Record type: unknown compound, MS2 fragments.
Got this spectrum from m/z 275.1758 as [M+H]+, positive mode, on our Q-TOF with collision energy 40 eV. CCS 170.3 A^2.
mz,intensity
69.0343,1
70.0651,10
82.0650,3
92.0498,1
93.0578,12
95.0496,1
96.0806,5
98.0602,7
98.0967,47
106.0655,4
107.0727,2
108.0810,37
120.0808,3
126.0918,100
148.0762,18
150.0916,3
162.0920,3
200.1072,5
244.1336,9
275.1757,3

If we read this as [M+H]+, the neutral should be 275.1758 - 1.0073 = 274.1685 Da.
Note: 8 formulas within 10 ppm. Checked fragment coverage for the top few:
C16H22N2O2 +1.4 ppm, 100%
C13H23FN2O3 -2.7 ppm, 87%
C9H19FN8O +7.1 ppm, 93%
The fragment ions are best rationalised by C16H22N2O2 (delta +1.4 ppm, RDBE 7).
Explaining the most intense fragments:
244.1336 C15H18NO2+, loss of methylamine (CH5N)
148.0762 C9H10NO+, loss of C7H13NO
126.0918 C7H12NO+, loss of C9H11NO
108.0810 C7H10N+, loss of C9H13NO2
98.0967 C6H12N+, loss of C10H11NO2
93.0578 C6H7N+, loss of C10H16NO2
70.0651 C4H8N+, loss of C12H15NO2
Fragment-to-structure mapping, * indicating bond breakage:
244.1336 *CCC(CC*)C(=O)Nc1ccc2c(c1)CCCO2
148.0762 *Nc1ccc2c(c1)CCCO2
126.0918 *C(=O)C1CCN(C)CC1
98.0967 *C1CCN(C)CC1
Answer: C16H22N2O2, CN1CCC(C(=O)Nc2ccc3c(c2)CCCO3)CC1
